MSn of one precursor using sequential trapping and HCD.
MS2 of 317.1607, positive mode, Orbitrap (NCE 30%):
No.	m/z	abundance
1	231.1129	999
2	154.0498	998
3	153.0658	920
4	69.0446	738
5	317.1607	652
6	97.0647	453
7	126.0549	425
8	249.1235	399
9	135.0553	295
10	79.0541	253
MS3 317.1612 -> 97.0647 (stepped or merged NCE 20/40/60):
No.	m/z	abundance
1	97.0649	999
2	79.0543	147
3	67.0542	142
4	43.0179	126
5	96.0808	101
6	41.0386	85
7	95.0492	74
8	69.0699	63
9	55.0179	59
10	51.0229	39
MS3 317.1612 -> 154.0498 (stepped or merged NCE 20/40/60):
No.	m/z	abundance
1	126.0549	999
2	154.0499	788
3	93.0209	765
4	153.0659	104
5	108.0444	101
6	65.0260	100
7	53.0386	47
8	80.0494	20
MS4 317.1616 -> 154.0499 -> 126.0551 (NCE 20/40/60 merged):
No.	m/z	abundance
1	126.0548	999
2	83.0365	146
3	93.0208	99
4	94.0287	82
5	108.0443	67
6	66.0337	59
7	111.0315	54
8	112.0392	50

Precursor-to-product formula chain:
C16H21N4O3+ -(C10H12N4O2)-> C6H9O+
Q: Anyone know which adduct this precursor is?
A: [M+H]+
Q: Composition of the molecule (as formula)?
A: C16H20N4O3
Q: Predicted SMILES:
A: COc1cccc(C(=O)NC2CC(Cn3ccnc3)CC2O)n1
Q: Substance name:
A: rac-N-[(1R,2R)-2-hydroxy-4-[(1H-imidazol-1-yl)methyl]cyclopentyl]-6-methoxypyridine-2-carboxamide
